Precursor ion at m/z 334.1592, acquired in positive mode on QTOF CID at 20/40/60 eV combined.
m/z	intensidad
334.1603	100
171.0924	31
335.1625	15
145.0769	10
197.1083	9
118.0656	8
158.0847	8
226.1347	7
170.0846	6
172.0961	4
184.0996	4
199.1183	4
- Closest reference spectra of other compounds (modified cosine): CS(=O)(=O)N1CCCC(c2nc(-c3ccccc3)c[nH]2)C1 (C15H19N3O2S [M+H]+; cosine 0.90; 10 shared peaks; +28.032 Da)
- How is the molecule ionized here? [M+H]+
- Which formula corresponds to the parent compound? C17H23N3O2S
- Can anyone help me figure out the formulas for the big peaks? 197.1083 C13H13N2+; 171.0924 C11H11N2+; 158.0847 C10H10N2+; 145.0769 C9H9N2+; 118.0656 C8H8N+
- Proposed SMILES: CCCS(=O)(=O)N1CCCC(c2nc(-c3ccccc3)c[nH]2)C1
